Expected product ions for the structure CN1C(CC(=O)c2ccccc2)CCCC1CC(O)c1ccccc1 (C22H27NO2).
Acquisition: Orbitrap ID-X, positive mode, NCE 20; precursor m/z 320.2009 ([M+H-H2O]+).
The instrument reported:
96.0802	708	C6H10N+
200.1430	444	C14H18N+
216.1378	999	C14H18NO+
320.2002	709	C22H26NO+
